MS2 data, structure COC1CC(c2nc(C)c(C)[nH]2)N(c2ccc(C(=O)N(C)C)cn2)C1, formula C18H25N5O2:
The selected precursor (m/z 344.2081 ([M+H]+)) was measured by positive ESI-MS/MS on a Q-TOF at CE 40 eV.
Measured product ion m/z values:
94.067 [4]
97.076 [6]
119.062 [2]
123.092 [2]
132.069 [3]
135.054 [2]
135.093 [6]
145.078 [3]
147.055 [9]
147.092 [100]
159.055 [2]
173.072 [25]
179.116 [3]
190.098 [11]
216.114 [50]
222.124 [18]
248.142 [15]
CCS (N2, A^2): 190.5
